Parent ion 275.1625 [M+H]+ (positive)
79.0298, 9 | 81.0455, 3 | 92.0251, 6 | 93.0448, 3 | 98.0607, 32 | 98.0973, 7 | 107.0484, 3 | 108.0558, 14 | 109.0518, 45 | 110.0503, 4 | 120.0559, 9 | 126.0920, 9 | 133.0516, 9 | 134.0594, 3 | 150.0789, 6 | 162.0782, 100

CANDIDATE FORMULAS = C11H23N4O2P (-2.3 ppm), C13H18N6O (+3.7 ppm), C18H20F2 (+7.0 ppm), C12H22N2O5 (+8.6 ppm); 14 CHNOPSFCl formulas within 10 ppm
FORMULA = C13H18N6O
GROUPS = amide, pyrrolidine, pyrimidine
SMILES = Cc1cc(NCCC(=O)N2CCCC2)n2ncnc2n1
INSTRUMENT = Bruker timsTOF Pro 2
COLLISION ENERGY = 60 eV
CCS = 166.5
